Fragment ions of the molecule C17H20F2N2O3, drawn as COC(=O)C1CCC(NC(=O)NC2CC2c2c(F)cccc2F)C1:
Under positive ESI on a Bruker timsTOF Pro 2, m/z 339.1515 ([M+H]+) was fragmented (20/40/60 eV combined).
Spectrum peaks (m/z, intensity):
s [over 30%] | 112.076 [C6H10NO+]; 144.102 [C7H14NO2+]; 170.078 [C9H10F2N+]
m [5 to 30%] | 67.055 [C5H7+]; 95.050 [C6H7O+]; 127.036 [C7H5F2+]; 133.045; 135.048 [C8H6FN+]; 138.056; 153.052 [C9H7F2+]; 155.055 [C8H7F2N+]; 339.152 [C17H21F2N2O3+]
CCS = 177.5
